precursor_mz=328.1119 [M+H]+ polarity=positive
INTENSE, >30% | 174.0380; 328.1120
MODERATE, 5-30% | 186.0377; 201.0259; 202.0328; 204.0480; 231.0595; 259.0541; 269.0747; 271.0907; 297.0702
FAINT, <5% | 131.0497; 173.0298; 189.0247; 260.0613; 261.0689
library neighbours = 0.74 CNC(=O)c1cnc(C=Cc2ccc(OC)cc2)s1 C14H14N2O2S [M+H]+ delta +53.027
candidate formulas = C15H11F2N7 (+0.7 ppm), C17H17N3O2S (+1.5 ppm), C10H17F3N5O2P (-7.9 ppm); 56 CHNOPSFCl formulas within 10 ppm
formula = C17H17N3O2S
precursor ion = C17H18N3O2S+
fragments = 297.0702 C16H13N2O2S+; 202.0328 C11H8NOS+; 174.0380 C10H8NS+
neutral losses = CH5N (methylamine) to 297.0702
smiles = CNC(=O)c1cnc(C=Cc2cccc(OCCCC#N)c2)s1
instrument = Bruker timsTOF Pro 2
collision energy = 20/40/60 eV combined
ccs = 178.4
